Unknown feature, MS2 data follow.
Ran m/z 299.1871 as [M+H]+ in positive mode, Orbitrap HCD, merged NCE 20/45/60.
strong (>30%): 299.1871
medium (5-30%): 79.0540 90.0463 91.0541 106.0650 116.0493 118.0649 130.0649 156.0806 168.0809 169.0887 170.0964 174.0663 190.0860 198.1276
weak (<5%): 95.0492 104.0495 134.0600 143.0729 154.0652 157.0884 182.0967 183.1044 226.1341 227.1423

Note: [M+H]+ assumed; M = 299.1871 - 1.0073 = 298.1798 Da.
Against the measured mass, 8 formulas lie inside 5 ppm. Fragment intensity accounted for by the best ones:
C17H22N4O +1.6 ppm, 96%
C14H23FN4O2 -2.3 ppm, 51%
C15H27N2O2P -4.0 ppm, 48%
Taking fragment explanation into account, C17H22N4O ranks highest (+1.6 ppm; RDBE 9).
Explained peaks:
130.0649 C9H8N+, loss of C8H15N3O
116.0493 C8H6N+, loss of C9H17N3O
106.0650 C7H8N+, loss of C10H15N3O
91.0541 C7H7+, loss of C10H16N4O; benzyl/tropylium
90.0463 C7H6+, loss of C10H17N4O
Fragment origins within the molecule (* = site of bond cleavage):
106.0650 *NCc1cccc(*)c1
91.0541 *Cc1cccc(*)c1
90.0463 *Cc1cccc(*)c1
Final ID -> CCC(=O)NCc1cccc(-n2cc(C3CCCC3)nn2)c1 | C17H22N4O
